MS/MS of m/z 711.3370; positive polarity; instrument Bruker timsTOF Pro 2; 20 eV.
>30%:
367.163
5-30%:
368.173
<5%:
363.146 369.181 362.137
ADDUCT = [2M+Na]+
FORMULA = C19H24N2O4
FRAGMENTS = 367.163 C19H24N2NaO4+
RDBE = 9
